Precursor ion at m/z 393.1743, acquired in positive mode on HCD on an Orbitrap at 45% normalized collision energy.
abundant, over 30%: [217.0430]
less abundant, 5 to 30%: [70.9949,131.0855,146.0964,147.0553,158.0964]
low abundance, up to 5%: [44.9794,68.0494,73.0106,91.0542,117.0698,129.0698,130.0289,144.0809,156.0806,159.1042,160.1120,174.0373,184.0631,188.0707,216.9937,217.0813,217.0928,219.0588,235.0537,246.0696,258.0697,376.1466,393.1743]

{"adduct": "[M+H]+", "neutral_mass": "392.1671", "formula": "C22H24N4OS", "rdbe": "13", "smiles": "NCC1CN(Cc2csc(-c3ccc(C(N)=O)cc3)n2)CC1c1ccccc1"}
